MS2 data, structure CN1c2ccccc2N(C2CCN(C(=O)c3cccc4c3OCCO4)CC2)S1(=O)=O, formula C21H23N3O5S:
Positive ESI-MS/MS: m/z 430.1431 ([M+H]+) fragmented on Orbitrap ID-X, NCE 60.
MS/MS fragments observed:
- abundant (>30%): 163.0386
- less abundant (5-30%): 107.0124 / 107.0487 / 119.0600 / 159.0913
- low abundance (<5%): 120.0678 / 156.0804 / 172.0992
